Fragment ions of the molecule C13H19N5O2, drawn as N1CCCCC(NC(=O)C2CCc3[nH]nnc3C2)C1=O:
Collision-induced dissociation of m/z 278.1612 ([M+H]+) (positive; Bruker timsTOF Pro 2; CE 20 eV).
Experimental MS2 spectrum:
(122.0608,100)
(129.1031,88)
(278.1616,84)
(94.0658,30)
(260.1515,23)
(84.0815,22)
(155.0826,21)
(96.0815,10)
(112.0766,6)
(149.0831,5)
(232.1458,3)
(250.1557,3)
(111.0928,2)
